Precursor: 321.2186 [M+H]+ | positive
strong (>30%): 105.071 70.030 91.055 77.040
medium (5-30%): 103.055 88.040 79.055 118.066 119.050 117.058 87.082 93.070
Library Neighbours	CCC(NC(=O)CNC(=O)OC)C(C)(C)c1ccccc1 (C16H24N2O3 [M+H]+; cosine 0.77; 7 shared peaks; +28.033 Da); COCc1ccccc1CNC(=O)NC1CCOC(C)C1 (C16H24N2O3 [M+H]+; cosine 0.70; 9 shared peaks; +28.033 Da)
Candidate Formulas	C18H28N2O3 (+4.2 ppm), C16H30F2N2S (+4.8 ppm), C23H28O (-8.4 ppm); 16 CHNOPSFCl formulas within 10 ppm
Formula	C18H28N2O3
Fragments	118.066 C8H8N+; 105.071 C8H9+; 103.055 C8H7+; 91.055 C7H7+; 88.040 C3H6NO2+; 79.055 C6H7+; 77.040 C6H5+; 70.030 C3H4NO+
Smiles	CCOCc1ccccc1CNC(=O)N1CCOC(C)(CC)C1
Instrument	Bruker timsTOF Pro 2
Collision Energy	60 eV
